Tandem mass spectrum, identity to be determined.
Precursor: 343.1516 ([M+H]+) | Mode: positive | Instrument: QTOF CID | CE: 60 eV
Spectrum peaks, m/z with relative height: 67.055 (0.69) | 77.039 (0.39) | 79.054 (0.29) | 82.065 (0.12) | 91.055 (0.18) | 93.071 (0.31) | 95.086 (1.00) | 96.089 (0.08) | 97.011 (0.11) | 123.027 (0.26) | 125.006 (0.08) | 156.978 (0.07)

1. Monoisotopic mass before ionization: 342.1436
2. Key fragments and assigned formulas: 123.027 C7H7S+, 95.086 C7H11+, 93.071 C7H9+, 91.055 C7H7+, 82.065 C5H8N+, 79.054 C6H7+, 77.039 C6H5+, 67.055 C5H7+
3. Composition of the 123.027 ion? C7H7S+
4. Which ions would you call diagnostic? 77.039 = phenyl
5. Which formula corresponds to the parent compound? C16H26N2O2S2
6. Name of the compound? N-{4-[(dimethylamino)methyl]cyclohexyl}-2-(methylsulfanyl)benzene-1-sulfonamide
7. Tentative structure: CSc1ccccc1S(=O)(=O)NC1CCC(CN(C)C)CC1
